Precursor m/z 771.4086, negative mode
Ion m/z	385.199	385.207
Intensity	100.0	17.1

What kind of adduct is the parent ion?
[2M-H]-
Which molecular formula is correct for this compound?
C19H26N6O3
Fragment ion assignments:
385.199 C19H25N6O3-
Which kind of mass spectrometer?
Bruker timsTOF Pro 2
CE:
20 eV
CCS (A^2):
271.8
